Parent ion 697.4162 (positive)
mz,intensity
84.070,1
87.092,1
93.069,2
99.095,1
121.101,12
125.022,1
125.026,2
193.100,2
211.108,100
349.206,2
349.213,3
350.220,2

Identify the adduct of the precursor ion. [2M+H]+
Top-ranked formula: C19H28N2O4
Elemental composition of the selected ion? C38H57N4O8+
Top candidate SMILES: O=C(CCC1CCCCC1)N1CCN(Cc2cc(=O)c(O)co2)CC1
Which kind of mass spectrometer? Bruker timsTOF Pro 2
Energy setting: 60 eV
CCS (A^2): 261.4
